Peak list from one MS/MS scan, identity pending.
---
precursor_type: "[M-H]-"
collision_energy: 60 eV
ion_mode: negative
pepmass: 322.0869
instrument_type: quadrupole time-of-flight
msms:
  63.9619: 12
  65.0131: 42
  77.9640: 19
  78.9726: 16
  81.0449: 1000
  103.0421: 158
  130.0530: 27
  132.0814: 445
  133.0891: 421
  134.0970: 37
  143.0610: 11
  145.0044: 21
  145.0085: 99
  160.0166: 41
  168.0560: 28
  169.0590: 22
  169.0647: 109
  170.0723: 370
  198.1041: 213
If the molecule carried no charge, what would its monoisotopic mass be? 323.0940
Identify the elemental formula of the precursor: C14H16N3O4S-
Give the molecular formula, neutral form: C14H17N3O4S
2D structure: CCCc1ccc(NS(=O)(=O)c2ccn(C)n2)c(C(=O)O)c1
